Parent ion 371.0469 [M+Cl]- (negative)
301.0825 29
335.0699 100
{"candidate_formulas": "C13H18FO7P (+0.2 ppm), C11H20F3O4PS (+0.9 ppm), C15H16N2O5S (-1.5 ppm); 50 CHNOPSFCl formulas within 5 ppm", "formula": "C15H16N2O5S", "fragments": "335.0699 C15H15N2O5S-; 301.0825 C15H13N2O5-", "smiles": "CC1SC(C)C(=O)N(CC(=O)Nc2ccc3c(c2)OCO3)C1=O", "instrument": "Orbitrap ID-X", "collision_energy": "NCE 20"}
